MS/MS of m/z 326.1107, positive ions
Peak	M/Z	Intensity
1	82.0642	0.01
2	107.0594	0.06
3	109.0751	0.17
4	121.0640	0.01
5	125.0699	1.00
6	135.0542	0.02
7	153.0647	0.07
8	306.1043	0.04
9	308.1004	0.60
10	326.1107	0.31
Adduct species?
[M+H]+
What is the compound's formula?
C15H14F3N3O2
What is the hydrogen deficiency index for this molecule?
9
Elucidated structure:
COc1ccc(C(F)(F)F)cc1NC(=O)c1nc(C)cc(C)n1
MS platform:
Orbitrap ID-X
CE:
NCE 30%
